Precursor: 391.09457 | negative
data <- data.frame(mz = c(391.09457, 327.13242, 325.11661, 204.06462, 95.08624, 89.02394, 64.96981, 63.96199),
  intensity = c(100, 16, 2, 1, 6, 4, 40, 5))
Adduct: [M-H]-
Neutral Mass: 392.1018
Candidate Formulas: C16H19F3N2O4S (+0.2 ppm), C17H20F4N2S2 (+3.7 ppm), C13H20N4O8S (+4.2 ppm), C22H14F6 (+4.8 ppm); 95 CHNOPSFCl formulas within 5 ppm
Formula: C16H19F3N2O4S
Fragments: 327.13242 C16H18F3N2O2-; 95.08624 C7H11-; 64.96981 HO2S-
Smiles: O=C(NCc1ccc(OCC(F)(F)F)nc1)C1CC12CCS(=O)(=O)CC2
Instrument: Orbitrap ID-X
Collision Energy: NCE 20
